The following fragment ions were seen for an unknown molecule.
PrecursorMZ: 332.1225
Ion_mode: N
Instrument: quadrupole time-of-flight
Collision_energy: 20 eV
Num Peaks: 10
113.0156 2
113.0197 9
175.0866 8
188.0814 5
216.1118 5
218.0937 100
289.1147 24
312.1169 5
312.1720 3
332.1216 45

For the [M-H]- case the neutral comes to 332.1225 + 1.0073 = 333.1298 Da.
Of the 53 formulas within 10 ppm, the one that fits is C17H17F2N3O2 (+2.7 ppm, RDBE 10).
MS2 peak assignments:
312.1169 C17H15FN3O2-, loss of hydrogen fluoride (FH)
289.1147 C16H15F2N2O-, loss of isocyanic acid (CHNO)
218.0937 C11H12N3O2-, loss of C6H4F2
188.0814 C10H10N3O-, loss of C7H6F2O
175.0866 C10H11N2O-, loss of C7H5F2NO
113.0197 C6H3F2-, loss of C11H13N3O2
Fragmentation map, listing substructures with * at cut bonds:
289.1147 *CN(C)C(=O)c1cccc(NCc2cc(F)ccc2F)c1
218.0937 *CNc1cccc(C(=O)N(C)CC(N)=O)c1
175.0866 *CNc1cccc(C(=O)N(C)C*)c1
113.0197 *c1cc(F)ccc1F
Assigned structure c1(F)ccc(F)cc1CNc1cccc(C(=O)N(C)CC(N)=O)c1; molecular formula C17H17F2N3O2.
